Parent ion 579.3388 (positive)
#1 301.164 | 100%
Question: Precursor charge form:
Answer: [2M+Na]+
Question: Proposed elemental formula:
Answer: C14H22N4O2
Question: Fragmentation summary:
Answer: 301.164 C14H22N4NaO2+
Question: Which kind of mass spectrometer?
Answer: Bruker timsTOF Pro 2
Question: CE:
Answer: 20/40/60 eV combined
Question: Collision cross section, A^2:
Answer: 244.0
